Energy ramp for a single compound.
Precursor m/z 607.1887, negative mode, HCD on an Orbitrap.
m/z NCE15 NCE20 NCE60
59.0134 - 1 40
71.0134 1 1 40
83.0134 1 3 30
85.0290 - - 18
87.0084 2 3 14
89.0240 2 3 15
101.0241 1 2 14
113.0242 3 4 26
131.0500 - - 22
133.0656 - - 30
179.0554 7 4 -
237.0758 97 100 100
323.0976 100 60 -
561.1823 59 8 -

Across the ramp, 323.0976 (C12H19O10-) is the base peak at the low end and 237.0758 (C12H13O5-) at the high end.
ADDUCT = [M+HCOO]-
FRAGMENTS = 561.1823 C24H33O15-, 323.0976 C12H19O10-, 237.0758 C12H13O5-, 133.0656 C9H9O-, 131.0500 C9H7O-, 113.0242 C5H5O3-, 101.0241 C4H5O3-, 89.0240 C3H5O3-
FORMULA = C24H34O15
CLASS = Cinnamic acids and derivatives
SMILES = COc1cc(C=CC(=O)OC2C(O)C(CO)OC2(CO)OC2OC(CO)C(O)C(O)C2O)cc(OC)c1OC
NAME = Glomeratose A
MAIN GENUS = Polygala
